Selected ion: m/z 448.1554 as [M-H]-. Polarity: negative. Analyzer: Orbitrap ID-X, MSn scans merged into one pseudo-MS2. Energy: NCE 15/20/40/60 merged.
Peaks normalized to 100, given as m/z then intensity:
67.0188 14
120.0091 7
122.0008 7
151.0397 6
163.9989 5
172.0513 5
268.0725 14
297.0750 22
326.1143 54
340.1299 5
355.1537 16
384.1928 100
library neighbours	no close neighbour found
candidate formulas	C17H30ClF2NO8 (-0.3 ppm), C21H27N3O6S (+1.4 ppm), C22H23N7O2S (-1.6 ppm); 100 CHNOPSFCl formulas within 5 ppm
formula	C21H27N3O6S
precursor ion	C21H26N3O6S-
neutral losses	O2S (sulfur dioxide) to 384.1928
groups	amide, aniline nitrogen, sulfonamide, benzene ring
smiles	CCOc1cc(C(=O)Nc2ccc3c(c2)N(C)S(=O)(=O)N3C)cc(OCC)c1OCC
